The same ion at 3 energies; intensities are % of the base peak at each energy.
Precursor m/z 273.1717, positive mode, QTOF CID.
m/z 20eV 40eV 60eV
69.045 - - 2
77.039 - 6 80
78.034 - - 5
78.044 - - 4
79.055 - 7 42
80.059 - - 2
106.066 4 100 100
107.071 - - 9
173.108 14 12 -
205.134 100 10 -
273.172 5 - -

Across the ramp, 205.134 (C12H17N2O+) is the base peak at the low end and 106.066 (C7H8N+) at the high end.
1. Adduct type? [M+H]+
2. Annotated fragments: 205.134 C12H17N2O+; 173.108 C11H13N2+; 106.066 C7H8N+; 77.039 C6H5+
3. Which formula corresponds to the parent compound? C15H20N4O
4. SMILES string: c1c(C)cncc1CN1CC(OC)CC1c1ncc[nH]1
